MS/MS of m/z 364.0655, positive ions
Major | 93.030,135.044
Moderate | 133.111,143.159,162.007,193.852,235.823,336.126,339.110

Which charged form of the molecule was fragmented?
[M+Na]+
Neutral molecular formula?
C15H19NO4S2
Molecular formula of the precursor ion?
C15H19NNaO4S2+
Report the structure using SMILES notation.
O=C(O)c1ccc(C(=O)N(CC2CCCO2)C2CCSC2)s1
MS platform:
Bruker timsTOF Pro 2
CE:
60 eV
